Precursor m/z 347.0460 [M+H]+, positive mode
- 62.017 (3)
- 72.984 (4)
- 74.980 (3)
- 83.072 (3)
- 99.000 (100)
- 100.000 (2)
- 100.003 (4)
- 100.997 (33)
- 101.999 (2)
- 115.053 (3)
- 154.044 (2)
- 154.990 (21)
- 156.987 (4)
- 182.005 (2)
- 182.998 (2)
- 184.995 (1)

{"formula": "C13H15ClN2O5S", "precursor_ion": "C13H16ClN2O5S+", "fragments": "154.990 C7H4ClO2+; 83.072 C5H9N+", "rdbe": "7", "groups": "carboxylic acid, amide, sulfonamide, benzene ring, piperidine, aryl chloride", "smiles": "NC(=O)C1CCCN(S(=O)(=O)c2ccc(C(=O)O)cc2Cl)C1", "instrument": "Bruker timsTOF Pro 2", "collision_energy": "60 eV", "ccs": "171.9"}
